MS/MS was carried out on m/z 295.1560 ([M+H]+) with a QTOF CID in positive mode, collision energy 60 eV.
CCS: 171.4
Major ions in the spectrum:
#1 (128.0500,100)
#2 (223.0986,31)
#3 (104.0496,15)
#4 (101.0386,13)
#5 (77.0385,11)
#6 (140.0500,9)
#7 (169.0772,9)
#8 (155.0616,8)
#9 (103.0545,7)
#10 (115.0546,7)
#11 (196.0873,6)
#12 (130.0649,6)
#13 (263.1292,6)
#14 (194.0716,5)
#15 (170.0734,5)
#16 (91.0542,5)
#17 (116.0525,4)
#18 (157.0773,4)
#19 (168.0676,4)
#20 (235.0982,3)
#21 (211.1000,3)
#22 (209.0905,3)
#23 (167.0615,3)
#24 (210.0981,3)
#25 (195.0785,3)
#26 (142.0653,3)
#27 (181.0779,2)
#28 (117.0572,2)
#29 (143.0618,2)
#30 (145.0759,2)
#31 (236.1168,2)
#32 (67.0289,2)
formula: C17H18N4O
smiles: OCC1CCN(c2cc(-c3ccccc3)nc3ccnn23)C1
name: (1-{5-phenylpyrazolo[1,5-a]pyrimidin-7-yl}pyrrolidin-3-yl)methanol
